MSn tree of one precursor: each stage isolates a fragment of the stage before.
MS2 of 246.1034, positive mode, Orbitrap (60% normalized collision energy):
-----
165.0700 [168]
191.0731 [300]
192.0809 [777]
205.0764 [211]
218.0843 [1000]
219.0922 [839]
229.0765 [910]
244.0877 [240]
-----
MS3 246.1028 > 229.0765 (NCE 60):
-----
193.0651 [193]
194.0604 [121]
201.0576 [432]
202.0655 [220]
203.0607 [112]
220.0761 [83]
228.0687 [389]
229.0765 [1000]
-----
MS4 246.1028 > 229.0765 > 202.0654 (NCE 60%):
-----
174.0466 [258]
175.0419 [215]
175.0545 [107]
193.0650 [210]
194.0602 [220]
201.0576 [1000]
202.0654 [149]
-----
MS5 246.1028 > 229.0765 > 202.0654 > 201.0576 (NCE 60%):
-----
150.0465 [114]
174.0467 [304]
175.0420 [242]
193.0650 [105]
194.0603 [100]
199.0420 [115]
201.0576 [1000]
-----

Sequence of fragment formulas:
C16H12N3+ -(H3N)-> C16H9N2+ -(CHN)-> C15H8N+ -(H)-> C15H7N+
1. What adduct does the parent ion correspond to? [M+H]+
2. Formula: C16H11N3
3. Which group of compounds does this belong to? Indoles
4. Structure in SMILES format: N#CC(=Cc1cccnc1)c1c[nH]c2ccccc12
5. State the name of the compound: Paprotrain
